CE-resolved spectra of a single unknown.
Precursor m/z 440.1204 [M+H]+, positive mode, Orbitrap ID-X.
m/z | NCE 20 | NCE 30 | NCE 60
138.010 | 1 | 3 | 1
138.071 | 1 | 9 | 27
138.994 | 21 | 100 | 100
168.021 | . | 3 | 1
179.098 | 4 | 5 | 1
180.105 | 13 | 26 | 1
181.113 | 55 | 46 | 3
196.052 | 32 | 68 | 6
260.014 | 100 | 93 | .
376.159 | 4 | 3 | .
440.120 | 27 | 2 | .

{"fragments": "196.052 C10H11ClNO+; 181.113 C10H14FN2+; 138.994 C7H4ClO+; 138.071 C8H9FN+", "formula": "C20H23ClFN3O3S", "smiles": "O=C(NCCCS(=O)(=O)N1CCN(c2ccc(F)cc2)CC1)c1ccc(Cl)cc1"}
